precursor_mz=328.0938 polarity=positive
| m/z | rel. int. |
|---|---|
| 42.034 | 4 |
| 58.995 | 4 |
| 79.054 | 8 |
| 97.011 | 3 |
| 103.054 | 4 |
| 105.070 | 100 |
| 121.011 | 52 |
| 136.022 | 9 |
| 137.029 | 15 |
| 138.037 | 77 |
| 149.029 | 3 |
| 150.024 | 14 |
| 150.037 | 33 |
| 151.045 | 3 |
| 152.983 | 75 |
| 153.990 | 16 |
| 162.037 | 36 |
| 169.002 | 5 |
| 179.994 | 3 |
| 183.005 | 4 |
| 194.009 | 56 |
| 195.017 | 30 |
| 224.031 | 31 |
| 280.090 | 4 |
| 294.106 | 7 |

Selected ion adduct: [M+H]+
Composition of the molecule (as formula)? C17H17N3S2
Any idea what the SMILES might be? Cc1nc(C)c(-c2ccc(SCc3ccccc3C)nn2)s1
Which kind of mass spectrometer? Orbitrap ID-X
CE: 60% (normalized)
